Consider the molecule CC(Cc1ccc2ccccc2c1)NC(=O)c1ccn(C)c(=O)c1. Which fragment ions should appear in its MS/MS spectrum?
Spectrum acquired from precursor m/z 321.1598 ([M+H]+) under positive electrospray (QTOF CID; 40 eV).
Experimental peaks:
108.0447 64 C6H6NO+
109.0526 280 C6H7NO+
128.0628 61 C10H8+
136.0401 142 C7H6NO2+
141.0705 999 C11H9+
153.0665 455 C7H9N2O2+
154.0747 70
169.1020 139 C13H13+
